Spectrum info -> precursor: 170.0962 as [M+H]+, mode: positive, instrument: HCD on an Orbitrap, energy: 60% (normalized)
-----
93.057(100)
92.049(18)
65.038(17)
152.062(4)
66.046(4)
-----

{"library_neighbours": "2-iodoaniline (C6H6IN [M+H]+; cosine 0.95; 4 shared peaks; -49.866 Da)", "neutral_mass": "169.0891", "candidate_formulas": "C12H11N (-1.3 ppm)", "formula": "C12H11N", "fragments": "152.062 C12H8+; 93.057 C6H7N+; 92.049 C6H6N+", "rdbe": "8", "name": "Diphenylamine", "smiles": "c1ccc(Nc2ccccc2)cc1"}
